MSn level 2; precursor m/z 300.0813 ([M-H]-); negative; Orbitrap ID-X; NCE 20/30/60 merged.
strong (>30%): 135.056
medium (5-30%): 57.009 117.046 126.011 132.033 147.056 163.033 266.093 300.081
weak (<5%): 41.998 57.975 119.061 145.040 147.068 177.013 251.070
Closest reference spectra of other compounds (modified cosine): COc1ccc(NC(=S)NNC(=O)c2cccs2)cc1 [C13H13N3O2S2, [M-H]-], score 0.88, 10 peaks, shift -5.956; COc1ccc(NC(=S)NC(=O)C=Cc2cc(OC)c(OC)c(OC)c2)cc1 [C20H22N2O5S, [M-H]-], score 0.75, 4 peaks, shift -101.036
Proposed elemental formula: C15H15N3O2S
Give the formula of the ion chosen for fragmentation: C15H14N3O2S-
Any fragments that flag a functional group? 41.998 = cyanate
IHD? 10
Annotated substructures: amide, methoxy, aniline nitrogen, benzene ring
Enter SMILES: N(NC(=S)Nc1ccccc1OC)C(=O)c1ccccc1
